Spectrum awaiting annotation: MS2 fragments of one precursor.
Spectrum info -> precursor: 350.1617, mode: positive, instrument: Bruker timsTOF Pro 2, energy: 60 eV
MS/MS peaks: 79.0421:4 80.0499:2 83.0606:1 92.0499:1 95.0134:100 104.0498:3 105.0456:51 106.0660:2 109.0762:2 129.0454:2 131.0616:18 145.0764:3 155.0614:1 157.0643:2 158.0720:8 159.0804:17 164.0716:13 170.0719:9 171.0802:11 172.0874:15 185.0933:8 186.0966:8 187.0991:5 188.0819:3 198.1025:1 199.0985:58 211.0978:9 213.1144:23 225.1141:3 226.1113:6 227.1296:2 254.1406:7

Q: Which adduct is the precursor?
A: [M+H]+
Q: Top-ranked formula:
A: C19H19N5O2
Q: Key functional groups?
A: amide, aniline nitrogen, pyridine, piperazine, furan, pyrimidine
Q: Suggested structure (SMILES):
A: Cc1cc(N2CCN(C(=O)c3ccco3)CC2)nc(-c2ccncc2)n1
